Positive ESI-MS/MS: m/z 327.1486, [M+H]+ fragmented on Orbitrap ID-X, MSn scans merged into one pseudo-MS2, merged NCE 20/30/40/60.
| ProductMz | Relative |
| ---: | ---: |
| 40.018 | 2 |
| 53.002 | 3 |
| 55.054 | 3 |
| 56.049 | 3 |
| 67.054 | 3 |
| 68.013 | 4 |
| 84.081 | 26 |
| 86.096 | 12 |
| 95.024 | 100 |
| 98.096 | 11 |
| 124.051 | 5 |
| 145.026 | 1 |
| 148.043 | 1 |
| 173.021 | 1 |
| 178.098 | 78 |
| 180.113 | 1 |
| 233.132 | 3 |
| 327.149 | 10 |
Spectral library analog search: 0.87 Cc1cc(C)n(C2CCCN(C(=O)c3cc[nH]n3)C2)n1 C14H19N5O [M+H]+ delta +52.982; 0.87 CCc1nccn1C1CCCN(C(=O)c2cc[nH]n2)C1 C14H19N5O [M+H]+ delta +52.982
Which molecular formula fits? C14H22N4O3S
In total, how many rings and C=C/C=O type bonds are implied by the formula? 6
Annotated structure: [nH]1cc(C(=O)N2CCC(S(=O)(=O)N3CCCCC3)CC2)cn1
